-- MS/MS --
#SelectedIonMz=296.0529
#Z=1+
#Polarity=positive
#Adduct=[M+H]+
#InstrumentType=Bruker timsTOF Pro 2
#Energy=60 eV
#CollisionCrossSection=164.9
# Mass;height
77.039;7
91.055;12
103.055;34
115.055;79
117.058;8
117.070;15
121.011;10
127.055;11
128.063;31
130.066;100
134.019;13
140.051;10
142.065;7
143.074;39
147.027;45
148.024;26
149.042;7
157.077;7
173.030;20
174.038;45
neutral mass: 295.0449
precursor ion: C12H14N3O2S2+
fragments: 173.030 C10H7NS+, 117.070 C9H9+, 115.055 C9H7+, 103.055 C8H7+, 91.055 C7H7+
diagnostic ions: 77.039 = phenyl
formula: C12H13N3O2S2
rdbe: 8
groups: aniline nitrogen, sulfonamide, benzene ring
smiles: CS(=O)(=O)Nc1nnc(C2(c3ccccc3)CC2)s1
